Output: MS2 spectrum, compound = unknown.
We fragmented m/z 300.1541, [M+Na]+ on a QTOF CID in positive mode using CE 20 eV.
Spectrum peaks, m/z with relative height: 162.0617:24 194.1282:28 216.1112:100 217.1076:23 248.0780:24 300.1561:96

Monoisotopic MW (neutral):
277.1651
Which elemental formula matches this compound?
C12H19N7O
Number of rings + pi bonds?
7
Structure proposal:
Cc1cc(C(=O)NC(C)c2nnnn2C)nn1C(C)C
